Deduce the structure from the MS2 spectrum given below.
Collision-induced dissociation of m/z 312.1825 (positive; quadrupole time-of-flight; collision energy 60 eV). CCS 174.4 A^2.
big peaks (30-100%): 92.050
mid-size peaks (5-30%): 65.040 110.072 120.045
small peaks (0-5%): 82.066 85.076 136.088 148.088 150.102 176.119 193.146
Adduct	[M+H]+
Formula	C17H21N5O
Groups	amide; pyridine; piperidine
Smiles	Cc1ccncc1C(=O)N1CCC(c2nnc3n2CCC3)CC1
